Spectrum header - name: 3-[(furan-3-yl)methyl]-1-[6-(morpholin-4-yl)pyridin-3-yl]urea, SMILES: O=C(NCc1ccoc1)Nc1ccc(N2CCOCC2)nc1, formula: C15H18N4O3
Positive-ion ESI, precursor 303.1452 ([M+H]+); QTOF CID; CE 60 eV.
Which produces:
76.020   5 <C5H2N+>
91.031   23 <C5H3N2+>
92.051   4
93.047   9 <C5H5N2+>
107.061   6 <C6H7N2+>
117.046   8 <C7H5N2+>
119.025   100 <C6H3N2O+>
119.062   6 <C7H7N2+>
120.060   5
121.040   6 <C6H5N2O+>
134.073   10 <C7H8N3+>
135.058   22 <C7H7N2O+>
136.052   15 <C6H6N3O+>
137.035   5 <C6H5N2O2+>
145.041   6 <C8H5N2O+>
148.053   4 <C7H6N3O+>
160.051   28 <C8H6N3O+>
162.067   81 <C8H8N3O+>
174.067   7 <C9H8N3O+>
206.093   5 <C10H12N3O2+>
Collision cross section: 177.9
